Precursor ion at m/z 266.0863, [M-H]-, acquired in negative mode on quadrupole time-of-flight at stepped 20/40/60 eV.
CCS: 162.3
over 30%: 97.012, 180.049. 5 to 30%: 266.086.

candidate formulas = C13H15ClFN3 (-1.0 ppm), C13H17NO3S (+2.5 ppm), C9H16F2N3O2P (-4.7 ppm), C7H18N5O2PS (+6.3 ppm); 16 CHNOPSFCl formulas within 10 ppm
formula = C13H17NO3S
fragments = 180.049 C9H10NOS-; 97.012 C5H5S-
groups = carboxylic acid; amide; thiophene
smiles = Cc1cscc1C(=O)N(CC(C)C(=O)O)C1CC1
name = 3-[N-cyclopropyl-1-(4-methylthiophen-3-yl)formamido]-2-methylpropanoic acid
